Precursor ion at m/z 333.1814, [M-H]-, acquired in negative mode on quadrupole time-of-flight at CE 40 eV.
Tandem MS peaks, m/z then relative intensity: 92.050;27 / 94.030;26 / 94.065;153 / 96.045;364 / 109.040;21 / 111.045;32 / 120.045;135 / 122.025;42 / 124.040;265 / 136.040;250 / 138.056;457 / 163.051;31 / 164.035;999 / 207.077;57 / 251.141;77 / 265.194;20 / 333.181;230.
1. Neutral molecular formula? C18H26N2O4
2. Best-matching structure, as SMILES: CCOC1CC(NC(=O)Cn2c(C)cc(O)cc2=O)C12CCCC2
